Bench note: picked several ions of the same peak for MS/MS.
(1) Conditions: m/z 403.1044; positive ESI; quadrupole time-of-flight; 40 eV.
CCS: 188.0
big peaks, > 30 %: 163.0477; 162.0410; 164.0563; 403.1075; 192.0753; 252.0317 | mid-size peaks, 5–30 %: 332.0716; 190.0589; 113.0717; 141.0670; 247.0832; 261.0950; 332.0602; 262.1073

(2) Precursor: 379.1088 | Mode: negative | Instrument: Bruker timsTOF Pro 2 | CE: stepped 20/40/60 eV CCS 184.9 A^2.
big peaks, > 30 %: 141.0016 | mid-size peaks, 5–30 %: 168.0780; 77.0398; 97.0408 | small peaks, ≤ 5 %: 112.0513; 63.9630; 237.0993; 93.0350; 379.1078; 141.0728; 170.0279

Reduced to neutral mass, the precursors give 380.1152 from 403.1044 as [M+Na]+; 380.1161 from 379.1088 as [M-H]-.
Molecular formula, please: C16H20N4O5S
Which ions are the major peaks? from the [M-H]- precursor, 168.0780 C7H10N3O2-; 141.0016 C6H5O2S-; 97.0408 C4H5N2O-; 77.0398 C6H5-; 63.9630 O2S-
Inferred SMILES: Cc1cc(NC(=O)CN(C)C(=O)CN(C)S(=O)(=O)c2ccccc2)no1
